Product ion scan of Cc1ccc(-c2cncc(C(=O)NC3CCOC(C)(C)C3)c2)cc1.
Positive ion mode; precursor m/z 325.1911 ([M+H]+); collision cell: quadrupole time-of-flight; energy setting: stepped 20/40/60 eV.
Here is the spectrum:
strong (>30%)	213.1032, 325.1931
medium (5-30%)	168.0815, 170.0972, 196.0793, 198.0921, 239.1187, 251.1188
weak (<5%)	128.0627, 154.0660, 155.0735, 167.0743
CCS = 194.0
